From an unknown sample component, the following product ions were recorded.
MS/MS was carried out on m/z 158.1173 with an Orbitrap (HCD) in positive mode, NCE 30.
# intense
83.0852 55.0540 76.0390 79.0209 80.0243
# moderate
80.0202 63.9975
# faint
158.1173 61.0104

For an [M+H]+ ion, the uncharged species has mass 158.1173 - 1.0073 = 157.1100 Da.
At 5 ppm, C8H15NO2 stands as the lone formula (error -1.6 ppm, RDBE 2).
My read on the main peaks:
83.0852 C6H11+, loss of glycine (C2H5NO2)
76.0390 C2H6NO2+, loss of C6H10
55.0540 C4H7+, loss of C4H9NO2
Pieces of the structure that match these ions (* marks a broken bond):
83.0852 *C1CCCCC1
76.0390 *NCC(=O)O
Assigned: N-cyclohexylglycine / C8H15NO2 / O=C(O)CNC1CCCCC1
